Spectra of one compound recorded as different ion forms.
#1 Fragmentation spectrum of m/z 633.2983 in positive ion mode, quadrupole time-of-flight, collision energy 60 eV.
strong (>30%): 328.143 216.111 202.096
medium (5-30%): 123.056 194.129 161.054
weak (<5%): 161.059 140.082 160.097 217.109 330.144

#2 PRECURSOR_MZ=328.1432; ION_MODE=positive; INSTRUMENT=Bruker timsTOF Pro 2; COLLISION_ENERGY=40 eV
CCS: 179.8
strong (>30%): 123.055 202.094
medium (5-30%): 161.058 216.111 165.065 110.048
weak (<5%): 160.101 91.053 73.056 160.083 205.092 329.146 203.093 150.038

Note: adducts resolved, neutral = 305.1545 from 633.2983 as [2M+Na]+, 305.1540 from 328.1432 as [M+Na]+.
{"formula": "C16H20FN3O2", "fragments": "from the [2M+Na]+ precursor, 328.143 C16H20FN3NaO2+, 216.111 C10H15N3NaO+, 123.056 C6H7N2O+", "smiles": "CCC(CNC(=O)c1cc(C)n(C)n1)Oc1ccccc1F"}
